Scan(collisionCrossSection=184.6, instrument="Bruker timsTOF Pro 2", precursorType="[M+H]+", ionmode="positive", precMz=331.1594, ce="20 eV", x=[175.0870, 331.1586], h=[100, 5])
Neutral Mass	330.1514
Formula	C17H22N4OS
Fragments	175.0870 C10H11N2O+
Rdbe	9
Groups	amide, pyridine, pyrrolidine, thiazole
Smiles	CCc1nc(CN(C)C(=O)c2ccc(N3CCCC3)nc2)cs1
